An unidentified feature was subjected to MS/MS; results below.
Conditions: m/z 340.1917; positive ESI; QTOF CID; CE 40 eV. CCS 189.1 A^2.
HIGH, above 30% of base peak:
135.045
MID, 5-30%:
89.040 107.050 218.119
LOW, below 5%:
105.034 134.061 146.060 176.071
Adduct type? [M+H]+. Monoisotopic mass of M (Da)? 339.1834. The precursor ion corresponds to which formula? C21H26NO3+. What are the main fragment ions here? 135.045 C8H7O2+; 107.050 C7H7O+; 89.040 C7H5+. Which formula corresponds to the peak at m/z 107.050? C7H7O+. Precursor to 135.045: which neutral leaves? C13H19NO. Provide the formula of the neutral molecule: C21H25NO3. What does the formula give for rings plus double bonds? 10. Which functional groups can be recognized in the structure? amide, alcohol, benzene ring, piperidine. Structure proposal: O(c1c(C)cccc1C)C1CCN(C(=O)c2cccc(CO)c2)CC1.
